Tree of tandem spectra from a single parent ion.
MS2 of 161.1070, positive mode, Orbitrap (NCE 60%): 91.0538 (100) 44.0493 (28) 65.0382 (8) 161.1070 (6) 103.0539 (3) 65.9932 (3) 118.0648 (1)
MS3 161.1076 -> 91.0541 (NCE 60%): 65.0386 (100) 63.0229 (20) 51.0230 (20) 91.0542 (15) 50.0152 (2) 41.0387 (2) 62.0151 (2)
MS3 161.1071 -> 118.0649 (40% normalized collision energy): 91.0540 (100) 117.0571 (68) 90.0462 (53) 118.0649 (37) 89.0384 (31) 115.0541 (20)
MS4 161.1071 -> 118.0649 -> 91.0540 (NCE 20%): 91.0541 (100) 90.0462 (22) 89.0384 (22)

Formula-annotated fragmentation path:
C10H13N2+ -(C3H6N2)-> C7H7+
C10H13N2+ -(C2H5N)-> C8H8N+ -(CHN)-> C7H7+
adduct: [M+H]+
formula: C10H12N2
smiles: c1ccc(CC2=NCCN2)cc1
name: 2-(phenylmethyl)-4,5-dihydro-1H-imidazol-3-ium
